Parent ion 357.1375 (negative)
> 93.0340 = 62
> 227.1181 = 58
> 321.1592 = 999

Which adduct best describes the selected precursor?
[M+Cl]-
Enter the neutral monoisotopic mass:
322.1681
MolecularFormula:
C20H22N2O2
Major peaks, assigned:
227.1181 C14H15N2O-; 93.0340 C6H5O-
Structure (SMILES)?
Cc1ccc2[nH]c(CNCCCOc3ccccc3)cc(=O)c2c1
Which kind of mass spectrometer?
Orbitrap ID-X
Collision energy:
20% (normalized)
